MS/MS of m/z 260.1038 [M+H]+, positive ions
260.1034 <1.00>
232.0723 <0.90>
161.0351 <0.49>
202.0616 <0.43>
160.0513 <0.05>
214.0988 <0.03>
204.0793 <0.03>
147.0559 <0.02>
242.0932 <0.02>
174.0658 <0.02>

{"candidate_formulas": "C10H20ClF2NS (-3.0 ppm), C13H13N3O3 (+3.2 ppm), C10H17ClF3NO (+5.6 ppm), C13H13F4N (-7.3 ppm), C10H17N3O3S (-9.8 ppm); 22 CHNOPSFCl formulas within 10 ppm", "formula": "C13H13N3O3", "precursor_ion": "C13H14N3O3+", "fragments": "232.0723 C11H10N3O3+; 202.0616 C10H8N3O2+; 161.0351 C8H5N2O2+; 160.0513 C8H6N3O+", "smiles": "O=C(c1ccc2[nH]c(=O)[nH]c2c1)N1CCC12COC2", "instrument": "Bruker timsTOF Pro 2", "collision_energy": "20 eV", "ccs": "159.6"}
